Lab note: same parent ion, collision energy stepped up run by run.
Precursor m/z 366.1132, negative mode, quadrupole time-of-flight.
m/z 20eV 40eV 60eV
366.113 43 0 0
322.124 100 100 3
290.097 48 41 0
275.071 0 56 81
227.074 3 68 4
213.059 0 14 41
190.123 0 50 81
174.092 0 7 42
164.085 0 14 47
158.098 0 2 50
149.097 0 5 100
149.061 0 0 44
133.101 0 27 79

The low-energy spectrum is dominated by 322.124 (C15H20N3O3S-), the high-energy spectrum by 149.097 (C10H13O-).
Question: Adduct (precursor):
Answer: [M-H]-
Question: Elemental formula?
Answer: C16H21N3O5S
Question: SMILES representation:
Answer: COc1ccc(C(C)(C)C)cc1S(=O)(=O)Nc1cnn(C)c1C(=O)O
Question: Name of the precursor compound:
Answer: 4-(5-tert-butyl-2-methoxybenzenesulfonamido)-1-methyl-1H-pyrazole-5-carboxylic acid
